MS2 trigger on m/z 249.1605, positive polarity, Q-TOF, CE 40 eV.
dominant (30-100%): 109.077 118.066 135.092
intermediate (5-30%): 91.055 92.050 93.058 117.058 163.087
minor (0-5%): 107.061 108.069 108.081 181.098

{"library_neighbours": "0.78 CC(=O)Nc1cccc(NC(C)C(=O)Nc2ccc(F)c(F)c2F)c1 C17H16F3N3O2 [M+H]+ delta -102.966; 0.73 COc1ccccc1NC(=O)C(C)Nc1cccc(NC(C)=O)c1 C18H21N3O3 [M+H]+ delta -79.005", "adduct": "[M+H]+", "candidate_formulas": "C7H20N8S (+0.2 ppm), C14H20N2O2 (+3.0 ppm), C12H25O3P (-3.7 ppm), C13H25ClO2 (-4.4 ppm), C7H17FN8O (+9.2 ppm); 7 CHNOPSFCl formulas within 10 ppm", "formula": "C14H20N2O2", "fragments": "163.087 C9H11N2O+; 135.092 C8H11N2+; 118.066 C8H8N+; 117.058 C8H7N+; 109.077 C6H9N2+; 108.069 C6H8N2+; 93.058 C6H7N+; 92.050 C6H6N+", "smiles": "C1(Nc2cccc(NC(=O)C(C)O)c2)CCCC1"}
